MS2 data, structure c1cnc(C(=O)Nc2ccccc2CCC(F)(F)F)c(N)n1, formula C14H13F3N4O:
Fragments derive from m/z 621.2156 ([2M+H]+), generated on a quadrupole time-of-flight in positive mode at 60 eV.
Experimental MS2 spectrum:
s (> 30 %): 311.112 [C14H14F3N4O+], 94.040 [C4H4N3+]
m (5–30 %): 253.089, 96.056 [C4H6N3+]
